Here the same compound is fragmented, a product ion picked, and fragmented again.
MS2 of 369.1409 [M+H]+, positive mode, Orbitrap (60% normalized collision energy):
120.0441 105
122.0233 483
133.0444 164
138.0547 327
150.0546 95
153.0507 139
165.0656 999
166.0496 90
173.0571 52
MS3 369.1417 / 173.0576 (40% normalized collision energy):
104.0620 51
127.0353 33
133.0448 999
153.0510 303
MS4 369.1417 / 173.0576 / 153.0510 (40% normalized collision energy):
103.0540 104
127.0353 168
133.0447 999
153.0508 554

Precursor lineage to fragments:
C18H20F3N2O3+, minus C9H12N2O3 gives C9H8F3+, minus FH gives C9H7F2+
Formula: C18H19F3N2O3
Smiles: C(C)(NC(=O)c1ccc(=O)n(CCOC)c1)c1cccc(C(F)(F)F)c1
